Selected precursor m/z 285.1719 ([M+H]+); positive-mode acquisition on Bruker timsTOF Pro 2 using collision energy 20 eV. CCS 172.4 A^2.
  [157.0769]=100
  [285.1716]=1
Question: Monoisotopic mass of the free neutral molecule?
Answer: 284.1637
Question: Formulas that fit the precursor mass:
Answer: C8H22ClFN8 (+2.2 ppm), C14H25N2O2P (-2.6 ppm), C16H20N4O (+3.2 ppm), C12H25FO6 (+3.9 ppm), C13H26F2O2S (+8.7 ppm); 16 CHNOPSFCl formulas within 10 ppm
Question: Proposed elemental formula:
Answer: C16H20N4O
Question: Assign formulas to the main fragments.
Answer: 157.0769 C10H9N2+
Question: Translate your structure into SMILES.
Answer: NC(=O)C1CCCCN1Cc1cnn(-c2ccccc2)c1
